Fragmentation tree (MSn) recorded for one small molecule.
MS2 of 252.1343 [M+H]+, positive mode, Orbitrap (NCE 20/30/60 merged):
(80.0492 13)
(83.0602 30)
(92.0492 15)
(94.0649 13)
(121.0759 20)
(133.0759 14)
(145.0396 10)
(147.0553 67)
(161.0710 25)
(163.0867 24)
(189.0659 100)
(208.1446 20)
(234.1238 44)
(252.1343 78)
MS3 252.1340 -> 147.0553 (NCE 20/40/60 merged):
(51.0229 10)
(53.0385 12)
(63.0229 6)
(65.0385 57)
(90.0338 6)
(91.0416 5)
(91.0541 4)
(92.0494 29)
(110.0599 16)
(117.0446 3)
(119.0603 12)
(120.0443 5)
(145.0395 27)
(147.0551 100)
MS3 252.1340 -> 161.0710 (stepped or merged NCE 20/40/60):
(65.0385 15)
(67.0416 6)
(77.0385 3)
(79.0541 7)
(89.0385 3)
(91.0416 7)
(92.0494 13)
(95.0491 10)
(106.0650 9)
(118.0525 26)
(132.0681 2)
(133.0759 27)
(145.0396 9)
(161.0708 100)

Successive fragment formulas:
C12H18N3O3+ -(C4H11NO2)-> C8H7N2O+
C12H18N3O3+ -(C3H9NO2)-> C9H9N2O+
1. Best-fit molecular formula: C12H17N3O3
2. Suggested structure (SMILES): CCN1C(=O)CCC(C(=O)O)C1c1ccnn1C
